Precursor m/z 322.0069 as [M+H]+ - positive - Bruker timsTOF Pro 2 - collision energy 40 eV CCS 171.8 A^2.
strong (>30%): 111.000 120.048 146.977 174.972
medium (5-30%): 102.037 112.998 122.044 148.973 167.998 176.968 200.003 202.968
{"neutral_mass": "320.9993", "precursor_ion": "C12H14Cl2NO3S+", "fragments": "174.972 C7H5Cl2O+, 146.977 C6H5Cl2+, 120.048 C4H10NOS+", "formula": "C12H13Cl2NO3S", "rdbe": "6", "groups": "carboxylic acid, tertiary amine, benzene ring, aryl chloride", "smiles": "C1CN(C(C(=O)O)c2ccc(Cl)c(Cl)c2)CCS1=O"}
